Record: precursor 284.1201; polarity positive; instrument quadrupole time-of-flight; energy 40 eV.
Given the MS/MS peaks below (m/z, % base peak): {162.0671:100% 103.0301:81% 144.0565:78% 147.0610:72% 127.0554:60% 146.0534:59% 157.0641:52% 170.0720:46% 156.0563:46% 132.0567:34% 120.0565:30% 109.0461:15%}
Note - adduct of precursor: [M+H]+
What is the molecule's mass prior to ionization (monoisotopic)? 283.1121
Precursor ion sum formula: C16H15FN3O+
Give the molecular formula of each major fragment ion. 162.0671 C8H8N3O+, 147.0610 C10H8F+, 146.0534 C10H7F+, 109.0461 C7H6F+
Note: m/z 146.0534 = C10H7F+
Precursor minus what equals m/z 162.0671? C8H7F
Which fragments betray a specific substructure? 109.0461 = fluorobenzyl
Best-fit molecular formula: C16H14FN3O
Determine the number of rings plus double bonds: 11
Which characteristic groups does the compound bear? alcohol; aniline nitrogen; nitrile; benzene ring; pyridine; pyrrolidine; aryl fluoride
Can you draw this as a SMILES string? N#Cc1ccnc(N2CC(O)CC2c2ccc(F)cc2)c1
Common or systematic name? 2-[2-(4-fluorophenyl)-4-hydroxypyrrolidin-1-yl]pyridine-4-carbonitrile
